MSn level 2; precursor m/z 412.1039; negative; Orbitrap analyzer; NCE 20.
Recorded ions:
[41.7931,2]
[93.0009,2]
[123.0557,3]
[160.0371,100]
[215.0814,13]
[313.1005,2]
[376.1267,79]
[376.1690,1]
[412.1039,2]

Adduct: [M+Cl]-
Neutral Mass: 377.1351
Precursor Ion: C19H18ClF3N3O2-
Fragments: 376.1267 C19H17F3N3O2-
Neutral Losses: ClH (hydrogen chloride) to 376.1267
Formula: C19H18F3N3O2
Rdbe: 11
Groups: lactam; urea; benzene ring; trifluoromethyl
Smiles: O=C(NCC1CC(=O)N(c2ccccc2)C1)Nc1ccccc1C(F)(F)F
